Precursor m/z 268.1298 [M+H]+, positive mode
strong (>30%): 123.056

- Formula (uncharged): C12H17N3O4
- Give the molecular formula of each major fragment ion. 123.056 C6H7N2O+
- Lost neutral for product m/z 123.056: C6H11NO3
- Can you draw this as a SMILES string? c1c(C(=O)N2CCOCC2CC(=O)O)nn(C)c1C
- Which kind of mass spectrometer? Bruker timsTOF Pro 2
- Energy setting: 40 eV
- Collision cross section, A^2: 157.6
